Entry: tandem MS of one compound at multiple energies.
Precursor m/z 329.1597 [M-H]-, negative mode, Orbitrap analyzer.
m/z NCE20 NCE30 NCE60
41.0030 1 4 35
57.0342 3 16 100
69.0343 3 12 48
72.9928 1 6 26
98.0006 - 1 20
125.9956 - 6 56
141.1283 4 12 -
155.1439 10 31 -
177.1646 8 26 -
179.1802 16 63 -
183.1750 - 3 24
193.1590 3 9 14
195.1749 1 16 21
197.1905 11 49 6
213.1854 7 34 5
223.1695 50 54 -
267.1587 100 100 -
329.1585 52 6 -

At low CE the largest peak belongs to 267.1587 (C15H23O4-); by high CE, 57.0342 (C3H5O-) is largest.
Major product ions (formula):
267.1587 C15H23O4-; 223.1695 C14H23O2-; 213.1854 C13H25O2-; 197.1905 C13H25O-; 195.1749 C13H23O-; 193.1590 C13H21O-; 183.1750 C12H23O-; 177.1646 C13H21-
Q: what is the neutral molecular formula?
C16H26O7
Structure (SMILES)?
CCCCCCCCCCC1C(=O)OC(C(=O)O)C1(O)C(=O)O
Which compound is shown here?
4-decyl-3-hydroxy-5-oxooxolane-2,3-dicarboxylic acid
